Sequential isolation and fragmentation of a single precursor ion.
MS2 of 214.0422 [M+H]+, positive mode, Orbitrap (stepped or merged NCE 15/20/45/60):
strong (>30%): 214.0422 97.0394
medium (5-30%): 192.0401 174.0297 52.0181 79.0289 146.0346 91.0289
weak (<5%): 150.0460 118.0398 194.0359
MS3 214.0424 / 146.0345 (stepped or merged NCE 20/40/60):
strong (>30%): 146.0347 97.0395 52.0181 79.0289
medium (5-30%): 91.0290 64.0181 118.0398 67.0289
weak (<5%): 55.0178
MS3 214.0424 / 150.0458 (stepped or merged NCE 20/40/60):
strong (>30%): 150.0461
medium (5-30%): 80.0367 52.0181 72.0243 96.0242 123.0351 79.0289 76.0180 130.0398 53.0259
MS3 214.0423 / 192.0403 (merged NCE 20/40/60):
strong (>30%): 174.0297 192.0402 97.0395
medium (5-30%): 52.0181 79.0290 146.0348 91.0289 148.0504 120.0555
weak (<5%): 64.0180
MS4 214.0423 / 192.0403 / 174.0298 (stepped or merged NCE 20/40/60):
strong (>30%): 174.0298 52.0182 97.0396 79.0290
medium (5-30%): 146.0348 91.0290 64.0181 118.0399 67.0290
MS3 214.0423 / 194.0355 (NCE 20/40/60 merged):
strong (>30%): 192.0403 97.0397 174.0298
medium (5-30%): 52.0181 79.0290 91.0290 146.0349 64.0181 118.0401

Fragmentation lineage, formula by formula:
C8H6F2N3O2+, minus CH2F2O gives C7H4N3O+
C8H6F2N3O2+, minus CHFO2 gives C7H5FN3+
C8H6F2N3O2+, minus FH gives C8H5FN3O2+
- Candidate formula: C8H5F2N3O2
- Give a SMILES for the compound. O=C(O)c1c(C(F)F)nc2cnccn12
